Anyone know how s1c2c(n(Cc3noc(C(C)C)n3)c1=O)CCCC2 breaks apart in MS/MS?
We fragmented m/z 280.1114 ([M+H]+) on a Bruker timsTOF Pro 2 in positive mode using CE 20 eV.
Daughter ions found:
108.081: 2; 125.072: 6; 140.053: 71; 150.103: 53; 167.064: 2; 168.048: 100; 202.135: 9; 210.070: 32; 220.145: 32; 280.113: 35
